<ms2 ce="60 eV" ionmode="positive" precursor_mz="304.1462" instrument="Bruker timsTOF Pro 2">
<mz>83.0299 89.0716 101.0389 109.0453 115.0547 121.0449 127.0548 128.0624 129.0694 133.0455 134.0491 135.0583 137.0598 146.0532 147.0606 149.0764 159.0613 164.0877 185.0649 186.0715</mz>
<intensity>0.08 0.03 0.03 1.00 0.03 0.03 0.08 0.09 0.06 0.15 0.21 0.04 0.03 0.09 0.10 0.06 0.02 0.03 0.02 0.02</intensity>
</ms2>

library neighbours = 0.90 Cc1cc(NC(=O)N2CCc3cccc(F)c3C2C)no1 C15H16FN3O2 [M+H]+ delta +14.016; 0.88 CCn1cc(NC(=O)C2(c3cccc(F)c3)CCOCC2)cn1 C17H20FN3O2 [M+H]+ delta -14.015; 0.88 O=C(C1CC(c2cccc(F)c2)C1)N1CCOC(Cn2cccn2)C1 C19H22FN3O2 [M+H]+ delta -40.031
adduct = [M+H]+
formula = C16H18FN3O2
fragments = 147.0606 C10H8F+, 146.0532 C10H7F+, 133.0455 C9H6F+, 129.0694 C10H9+, 109.0453 C7H6F+
diagnostic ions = 109.0453 = fluorobenzyl
smiles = COCc1nc(O)cc(N2CCCC2c2ccc(F)cc2)n1
